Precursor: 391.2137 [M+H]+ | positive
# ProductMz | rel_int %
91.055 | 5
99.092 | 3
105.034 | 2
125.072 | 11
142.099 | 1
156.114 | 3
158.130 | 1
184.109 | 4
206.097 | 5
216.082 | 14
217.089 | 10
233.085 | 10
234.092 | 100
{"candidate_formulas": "C23H26N4O2 (+2.2 ppm), C14H32ClFN4O5 (+4.9 ppm), C16H33ClF2N2O4 (-8.4 ppm); 75 CHNOPSFCl formulas within 10 ppm", "formula": "C23H26N4O2", "name": "2-[4-(1-benzyl-1H-indole-2-carbonyl)piperazin-1-yl]-N-methylacetamide", "smiles": "CNC(=O)CN1CCN(C(=O)c2cc3ccccc3n2Cc2ccccc2)CC1", "instrument": "Bruker timsTOF Pro 2", "collision_energy": "40 eV", "ccs": "194.9"}
